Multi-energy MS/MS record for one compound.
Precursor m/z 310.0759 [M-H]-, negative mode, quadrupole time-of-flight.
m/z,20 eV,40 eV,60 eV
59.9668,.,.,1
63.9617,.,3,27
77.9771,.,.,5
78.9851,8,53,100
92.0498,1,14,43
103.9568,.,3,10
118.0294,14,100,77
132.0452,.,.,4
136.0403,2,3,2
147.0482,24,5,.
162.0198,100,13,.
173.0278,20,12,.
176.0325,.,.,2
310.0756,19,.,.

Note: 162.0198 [C8H4NO3-] is the top peak at low CE, replaced by 78.9851 [CH3O2S-] once the energy is high.
Determine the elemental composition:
C14H17NO5S
Structure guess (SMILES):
O=C(CS(=O)(=O)C1CCCC1)Nc1ccc(C(=O)O)cc1
